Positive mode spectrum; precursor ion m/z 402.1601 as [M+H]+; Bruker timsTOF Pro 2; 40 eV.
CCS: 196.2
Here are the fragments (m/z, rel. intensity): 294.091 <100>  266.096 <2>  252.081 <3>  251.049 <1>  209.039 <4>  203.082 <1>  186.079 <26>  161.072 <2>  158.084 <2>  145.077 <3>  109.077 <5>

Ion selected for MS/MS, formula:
C19H24N5O3S+
Interpreted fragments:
294.091 C13H16N3O3S+; 145.077 C9H9N2+; 109.077 C6H9N2+
Determine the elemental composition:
C19H23N5O3S
Groups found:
amide, sulfonamide, benzene ring, pyridine, imidazole
What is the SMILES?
Cc1ccnc(NC(=O)CCc2nc3cc(S(=O)(=O)N(C)C)ccc3n2C)c1
Exam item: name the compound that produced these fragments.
3-[5-(dimethylsulfamoyl)-1-methyl-1H-1,3-benzodiazol-2-yl]-N-(4-methylpyridin-2-yl)propanamide
